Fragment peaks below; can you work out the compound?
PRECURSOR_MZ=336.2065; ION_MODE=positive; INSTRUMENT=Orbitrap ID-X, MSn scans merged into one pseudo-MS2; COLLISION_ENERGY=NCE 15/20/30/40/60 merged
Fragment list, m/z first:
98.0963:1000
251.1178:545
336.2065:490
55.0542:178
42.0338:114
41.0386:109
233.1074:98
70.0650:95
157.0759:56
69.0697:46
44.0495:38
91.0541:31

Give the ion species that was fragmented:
[M+H]+
What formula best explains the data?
C21H25N3O
Elucidated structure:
c1ccc(OCCn2c(CN3CCCCC3)nc3ccccc32)cc1
